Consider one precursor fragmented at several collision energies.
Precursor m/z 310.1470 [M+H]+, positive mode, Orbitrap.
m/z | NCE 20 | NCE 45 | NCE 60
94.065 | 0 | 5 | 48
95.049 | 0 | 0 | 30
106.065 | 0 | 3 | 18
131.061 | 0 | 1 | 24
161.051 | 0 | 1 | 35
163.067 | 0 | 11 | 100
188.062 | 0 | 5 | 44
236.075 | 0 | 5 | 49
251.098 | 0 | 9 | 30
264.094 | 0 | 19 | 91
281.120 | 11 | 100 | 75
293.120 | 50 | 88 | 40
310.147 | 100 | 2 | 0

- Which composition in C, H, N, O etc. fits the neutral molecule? C17H16FN5
- Resolved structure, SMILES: NCc1ccc(Nc2ncc(F)c(Nc3ccccc3)n2)cc1
